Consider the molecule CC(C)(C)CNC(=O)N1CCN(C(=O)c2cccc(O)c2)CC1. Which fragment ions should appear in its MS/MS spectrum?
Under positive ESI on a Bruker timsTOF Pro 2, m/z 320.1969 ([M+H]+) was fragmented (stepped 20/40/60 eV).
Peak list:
strong (>30%): 121.029 [C7H5O2+] 207.114 [C11H15N2O2+]
medium (5-30%): 93.034 [C6H5O+]
weak (<5%): 164.071 [C9H10NO2+] 233.093 [C12H13N2O3+] 320.198 [C17H26N3O3+]
